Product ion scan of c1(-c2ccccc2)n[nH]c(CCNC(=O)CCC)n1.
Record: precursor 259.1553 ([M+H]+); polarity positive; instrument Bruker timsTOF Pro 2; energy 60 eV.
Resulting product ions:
BIG PEAKS, over 30%: 77.0388, 104.0502, 172.0875 | MID-SIZE PEAKS, 5 to 30%: 69.0451, 91.0548, 92.0500, 119.0612, 143.0736, 160.0873 | SMALL PEAKS, up to 5%: 65.0392, 115.0553, 116.0629, 159.0792
